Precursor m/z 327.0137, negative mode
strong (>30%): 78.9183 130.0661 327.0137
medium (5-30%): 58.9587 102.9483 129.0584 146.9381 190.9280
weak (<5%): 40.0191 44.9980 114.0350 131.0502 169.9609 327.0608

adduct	[M-H]-
formula	C16H13BrN2O
groups	lactam; benzene ring; aryl bromide
smiles	c1cc(N2N=CC(c3ccc(C)cc3)C2=O)ccc1Br
name	2-(4-bromophenyl)-4-(4-methylphenyl)-2,4-dihydro-3H-pyrazol-3-one
instrument	Orbitrap ID-X, MSn scans merged into one pseudo-MS2
collision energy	NCE 20/40/60 merged
